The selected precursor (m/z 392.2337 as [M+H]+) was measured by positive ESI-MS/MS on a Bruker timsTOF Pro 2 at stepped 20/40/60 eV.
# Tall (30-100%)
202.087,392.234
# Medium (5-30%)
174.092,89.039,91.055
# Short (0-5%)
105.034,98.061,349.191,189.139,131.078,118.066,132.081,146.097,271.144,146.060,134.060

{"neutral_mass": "391.2260", "formula": "C24H29N3O2", "smiles": "Cc1ccc(C)c(N2CCN(C(=O)c3ccc(CN4CCCC4=O)cc3)CC2)c1"}
